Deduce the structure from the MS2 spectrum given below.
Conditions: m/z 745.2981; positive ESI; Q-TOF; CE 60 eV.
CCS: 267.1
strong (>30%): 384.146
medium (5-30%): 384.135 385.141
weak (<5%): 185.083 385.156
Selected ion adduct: [2M+Na]+
Mass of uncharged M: 361.1539
Best-matching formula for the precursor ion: C40H38N10NaO4+
Anyone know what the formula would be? C20H19N5O2
IHD? 14
Moieties: amide; benzene ring; pyridine
Elucidated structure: c1nc(CCC(=O)NC(C)c2nnc3ccccn23)oc1-c1ccccc1
